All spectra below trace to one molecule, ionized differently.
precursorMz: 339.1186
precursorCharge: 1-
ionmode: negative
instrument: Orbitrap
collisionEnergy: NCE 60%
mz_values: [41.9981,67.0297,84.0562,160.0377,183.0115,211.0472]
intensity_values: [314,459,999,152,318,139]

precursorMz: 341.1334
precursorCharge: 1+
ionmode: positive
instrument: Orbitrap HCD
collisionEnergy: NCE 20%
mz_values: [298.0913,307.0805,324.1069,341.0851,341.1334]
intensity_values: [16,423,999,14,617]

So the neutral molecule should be 340.1259 from 339.1186 as [M-H]-; 340.1261 from 341.1334 as [M+H]+.
formula: C14H15F3N6O
fragments: from the [M+H]+ precursor, 324.1069 C14H13F3N5O+; 307.0805 C14H10F3N4O+
smiles: n1c(NCCN)ncc(C(N)=O)c1Nc1cccc(C(F)(F)F)c1
name: Syk Inhibitor II
